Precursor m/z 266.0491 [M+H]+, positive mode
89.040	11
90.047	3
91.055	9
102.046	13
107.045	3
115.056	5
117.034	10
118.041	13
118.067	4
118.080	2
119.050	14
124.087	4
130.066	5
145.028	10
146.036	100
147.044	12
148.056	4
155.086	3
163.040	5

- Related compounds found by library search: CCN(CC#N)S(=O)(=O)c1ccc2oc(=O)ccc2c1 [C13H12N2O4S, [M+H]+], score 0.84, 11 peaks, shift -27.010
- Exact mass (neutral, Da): 265.0409
- Formulas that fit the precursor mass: C9H12FNO5S (-0.7 ppm), C12H11NO4S (+3.6 ppm), C15H8ClN3 (+4.3 ppm); 30 CHNOPSFCl formulas within 10 ppm
- Which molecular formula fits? C12H11NO4S
- SMILES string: c1(=O)ccc2cc(S(=O)(=O)NCC=C)ccc2o1
- MS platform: Bruker timsTOF Pro 2
- Collision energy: 40 eV
